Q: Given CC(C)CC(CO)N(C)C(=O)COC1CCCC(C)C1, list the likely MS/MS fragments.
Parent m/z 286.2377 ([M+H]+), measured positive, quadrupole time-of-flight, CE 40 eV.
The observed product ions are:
**above 30% of base peak** 90.0555 [C3H8NO2+]
**5-30%** 72.0448 [C3H6NO+],83.0863 [C6H11+],97.1016 [C7H13+],114.1286 [C7H16N+],132.1387 [C7H18NO+],172.1335 [C9H18NO2+],190.1448 [C9H20NO3+]
